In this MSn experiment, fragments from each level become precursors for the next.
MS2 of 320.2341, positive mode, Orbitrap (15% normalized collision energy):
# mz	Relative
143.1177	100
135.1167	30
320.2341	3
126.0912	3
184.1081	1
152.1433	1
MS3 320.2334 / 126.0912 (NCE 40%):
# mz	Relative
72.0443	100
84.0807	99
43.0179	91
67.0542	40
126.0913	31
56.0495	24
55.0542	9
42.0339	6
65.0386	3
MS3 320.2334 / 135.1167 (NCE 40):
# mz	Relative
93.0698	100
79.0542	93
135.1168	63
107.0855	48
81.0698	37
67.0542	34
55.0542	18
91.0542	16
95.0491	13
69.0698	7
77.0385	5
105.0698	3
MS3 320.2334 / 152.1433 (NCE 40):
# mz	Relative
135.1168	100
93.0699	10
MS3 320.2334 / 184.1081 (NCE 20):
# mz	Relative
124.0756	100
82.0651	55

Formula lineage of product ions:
C18H30N3O2+, minus C11H18N2O gives C7H12NO+
C18H30N3O2+, minus C8H15N3O2 gives C10H15+
C18H30N3O2+, minus C8H12N2O2 gives C10H18N+
C18H30N3O2+, minus C10H16 gives C8H14N3O2+
Ion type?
[M+H]+
What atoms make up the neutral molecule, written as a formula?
C18H29N3O2
What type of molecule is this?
Piperidines / N-acylpiperidines
SMILES:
CC(=O)N1CCC(NC(=O)NC23CC4CC(CC(C4)C2)C3)CC1
